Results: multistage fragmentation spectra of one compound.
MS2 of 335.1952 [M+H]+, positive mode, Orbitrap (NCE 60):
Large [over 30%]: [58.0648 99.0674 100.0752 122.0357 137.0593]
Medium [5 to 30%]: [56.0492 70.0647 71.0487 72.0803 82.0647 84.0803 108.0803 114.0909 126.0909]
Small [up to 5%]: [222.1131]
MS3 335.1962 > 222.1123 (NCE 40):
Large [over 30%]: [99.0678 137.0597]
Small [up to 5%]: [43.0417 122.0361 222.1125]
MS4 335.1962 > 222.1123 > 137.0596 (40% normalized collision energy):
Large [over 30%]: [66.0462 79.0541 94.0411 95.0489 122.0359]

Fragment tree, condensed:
C18H27N2O4+ -(C6H11NO)-> C12H16NO3+ -(C4H7NO)-> C8H9O2+
Question: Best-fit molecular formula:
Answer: C18H26N2O4
Question: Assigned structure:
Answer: COc1ccccc1OCC(=O)N1CCCN(C2CCOC2)CC1
